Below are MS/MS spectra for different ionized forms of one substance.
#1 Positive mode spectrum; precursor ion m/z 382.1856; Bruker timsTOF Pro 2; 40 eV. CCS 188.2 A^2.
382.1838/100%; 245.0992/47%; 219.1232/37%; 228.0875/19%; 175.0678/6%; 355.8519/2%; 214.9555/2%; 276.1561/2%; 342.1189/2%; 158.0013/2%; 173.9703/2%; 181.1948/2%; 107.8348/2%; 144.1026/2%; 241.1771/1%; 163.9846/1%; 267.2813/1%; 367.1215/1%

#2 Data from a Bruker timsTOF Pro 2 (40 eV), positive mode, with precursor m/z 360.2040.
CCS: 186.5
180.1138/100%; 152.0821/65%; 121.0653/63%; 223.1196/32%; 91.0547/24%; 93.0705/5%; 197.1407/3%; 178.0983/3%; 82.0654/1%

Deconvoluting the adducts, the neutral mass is 359.1964 from 382.1856 as [M+Na]+, 359.1967 from 360.2040 as [M+H]+.
What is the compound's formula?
C18H25N5O3
Major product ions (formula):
from the [M+H]+ precursor, 223.1196 C10H15N4O2+; 180.1138 C9H14N3O+; 152.0821 C7H10N3O+; 121.0653 C8H9O+; 91.0547 C7H7+
What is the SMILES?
COc1ccccc1CNC(=O)NCCCn1nc2n(c1=O)CCCC2
